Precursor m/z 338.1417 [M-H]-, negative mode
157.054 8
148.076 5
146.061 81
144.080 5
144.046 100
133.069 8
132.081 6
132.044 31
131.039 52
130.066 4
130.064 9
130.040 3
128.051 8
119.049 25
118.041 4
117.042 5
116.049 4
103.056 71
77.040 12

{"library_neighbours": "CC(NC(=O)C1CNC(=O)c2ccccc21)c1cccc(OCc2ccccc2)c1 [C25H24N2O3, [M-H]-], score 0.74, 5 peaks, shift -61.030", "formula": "C20H21NO4", "precursor_ion": "C20H20NO4-", "fragments": "146.061 C9H8NO-; 144.046 C9H6NO-; 103.056 C8H7-", "name": "4-[3-(7-methoxy-1,2,3,4-tetrahydroisoquinolin-2-yl)-3-oxopropyl]benzoic acid", "smiles": "COc1ccc2c(c1)CN(C(=O)CCc1ccc(C(=O)O)cc1)CC2", "instrument": "Bruker timsTOF Pro 2", "collision_energy": "60 eV", "ccs": "179.8"}
